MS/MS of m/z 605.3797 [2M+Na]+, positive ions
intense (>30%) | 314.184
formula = C16H25N3O2
instrument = Bruker timsTOF Pro 2
collision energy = 20/40/60 eV combined
ccs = 246.3
